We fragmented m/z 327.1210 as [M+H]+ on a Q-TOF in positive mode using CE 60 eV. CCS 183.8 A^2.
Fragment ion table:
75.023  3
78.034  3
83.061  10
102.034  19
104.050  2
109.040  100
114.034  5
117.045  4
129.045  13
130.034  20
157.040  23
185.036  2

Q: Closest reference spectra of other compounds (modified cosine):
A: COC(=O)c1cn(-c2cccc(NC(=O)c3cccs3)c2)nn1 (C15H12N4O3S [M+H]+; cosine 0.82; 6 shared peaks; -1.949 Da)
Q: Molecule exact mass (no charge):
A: 326.1127
Q: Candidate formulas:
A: C8H19F4N4O3P (+1.9 ppm), C15H14N6O3 (+3.0 ppm), C7H18F4N6O2S (-3.3 ppm), C13H24Cl2N2O3 (-8.2 ppm), C20H14N4O (-9.3 ppm); 63 CHNOPSFCl formulas within 10 ppm
Q: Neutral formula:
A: C15H14N6O3
Q: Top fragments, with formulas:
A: 157.040 C9H5N2O+, 129.045 C8H5N2+, 109.040 C5H5N2O+, 102.034 C7H4N+, 83.061 C4H7N2+
Q: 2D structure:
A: COC(=O)c1cn(-c2cccc(NC(=O)c3ccnn3C)c2)nn1
Q: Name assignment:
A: methyl 1-[3-(1-methyl-1H-pyrazole-5-amido)phenyl]-1H-1,2,3-triazole-4-carboxylate
